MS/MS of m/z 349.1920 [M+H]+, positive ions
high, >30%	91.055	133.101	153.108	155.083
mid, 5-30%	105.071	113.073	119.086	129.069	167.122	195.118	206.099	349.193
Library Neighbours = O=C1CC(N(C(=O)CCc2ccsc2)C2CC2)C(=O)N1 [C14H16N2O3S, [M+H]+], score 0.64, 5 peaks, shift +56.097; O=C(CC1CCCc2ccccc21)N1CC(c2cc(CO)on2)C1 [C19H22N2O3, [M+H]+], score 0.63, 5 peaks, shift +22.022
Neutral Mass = 348.1849
Formula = C19H25FN2O3
Fragments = 206.099 C12H13FNO+, 195.118 C12H16FO+, 153.108 C10H14F+, 133.101 C10H13+, 91.055 C7H7+
Groups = amide, imide
Smiles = O=C1CC(N(C(=O)CC23CC4CC(CC(F)(C4)C2)C3)C2CC2)C(=O)N1
Name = N-cyclopropyl-N-(2,5-dioxopyrrolidin-3-yl)-2-(3-fluoroadamantan-1-yl)acetamide
Instrument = Bruker timsTOF Pro 2
Collision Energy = stepped 20/40/60 eV
Ccs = 196.5
